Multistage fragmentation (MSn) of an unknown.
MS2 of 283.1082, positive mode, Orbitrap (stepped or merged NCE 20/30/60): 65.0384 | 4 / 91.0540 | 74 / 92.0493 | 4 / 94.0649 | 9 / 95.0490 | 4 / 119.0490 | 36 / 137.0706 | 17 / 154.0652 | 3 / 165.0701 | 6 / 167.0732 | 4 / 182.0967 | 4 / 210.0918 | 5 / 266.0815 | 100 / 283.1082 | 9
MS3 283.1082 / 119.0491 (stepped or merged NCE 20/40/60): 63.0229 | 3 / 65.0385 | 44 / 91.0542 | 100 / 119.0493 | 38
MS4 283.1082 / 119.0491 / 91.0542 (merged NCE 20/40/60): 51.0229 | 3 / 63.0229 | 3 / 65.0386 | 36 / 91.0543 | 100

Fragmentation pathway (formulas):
C16H15N2O3+, minus C8H8N2O2 gives C8H7O+, minus CO gives C7H7+
Which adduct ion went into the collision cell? [M+H]+. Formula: C16H14N2O3. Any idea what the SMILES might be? NC(=O)c1cccc(NC(=O)C2COc3ccccc32)c1.
